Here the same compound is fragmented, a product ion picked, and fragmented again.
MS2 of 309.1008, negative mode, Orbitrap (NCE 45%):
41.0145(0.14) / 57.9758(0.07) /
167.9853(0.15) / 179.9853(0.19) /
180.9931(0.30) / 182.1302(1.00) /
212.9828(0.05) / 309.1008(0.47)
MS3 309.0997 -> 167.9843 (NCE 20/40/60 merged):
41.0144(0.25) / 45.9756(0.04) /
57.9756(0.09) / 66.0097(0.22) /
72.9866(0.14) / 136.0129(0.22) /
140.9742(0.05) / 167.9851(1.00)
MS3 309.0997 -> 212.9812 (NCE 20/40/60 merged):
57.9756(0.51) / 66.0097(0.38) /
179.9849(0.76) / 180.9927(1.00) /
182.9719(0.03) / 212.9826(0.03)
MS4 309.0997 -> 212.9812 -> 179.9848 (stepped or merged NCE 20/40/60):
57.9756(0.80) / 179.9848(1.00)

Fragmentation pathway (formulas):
C11H16F3N4OS- -(C8H15NO)-> C3HF3N3S-
adduct: [M-H]-
formula: C11H17F3N4OS
smiles: N(CCN1CCOC(C)(C)C1)c1nc(C(F)(F)F)ns1
